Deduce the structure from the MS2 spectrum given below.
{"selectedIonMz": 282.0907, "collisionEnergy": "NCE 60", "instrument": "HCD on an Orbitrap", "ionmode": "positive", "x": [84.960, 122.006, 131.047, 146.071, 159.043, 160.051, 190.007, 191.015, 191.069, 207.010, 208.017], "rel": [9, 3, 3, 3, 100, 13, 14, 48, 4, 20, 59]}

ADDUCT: [M+H]+
FORMULA: C12H15N3O3S
SMILES: CCC[S+]([O-])c1ccc2nc(NC(=O)OC)[nH]c2c1
NAME: Ricobendazole
